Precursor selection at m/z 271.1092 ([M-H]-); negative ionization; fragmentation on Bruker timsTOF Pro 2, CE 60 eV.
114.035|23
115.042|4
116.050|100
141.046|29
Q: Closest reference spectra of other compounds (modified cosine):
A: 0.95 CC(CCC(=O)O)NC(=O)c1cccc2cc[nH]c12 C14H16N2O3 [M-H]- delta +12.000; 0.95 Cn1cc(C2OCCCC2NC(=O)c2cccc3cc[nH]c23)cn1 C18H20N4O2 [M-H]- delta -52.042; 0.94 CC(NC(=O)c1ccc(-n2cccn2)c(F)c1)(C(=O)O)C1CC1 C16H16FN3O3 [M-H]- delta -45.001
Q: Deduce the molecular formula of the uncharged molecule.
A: C15H16N2O3
Q: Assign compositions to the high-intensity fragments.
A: 141.046 C9H5N2-; 116.050 C8H6N-; 114.035 C8H4N-
Q: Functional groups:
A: carboxylic acid, amide, benzene ring, indole, pyrrolidine
Q: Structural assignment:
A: O=C(O)CC1CCCN1C(=O)c1cccc2cc[nH]c12
Q: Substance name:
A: 2-[1-(1H-indole-7-carbonyl)pyrrolidin-2-yl]acetic acid
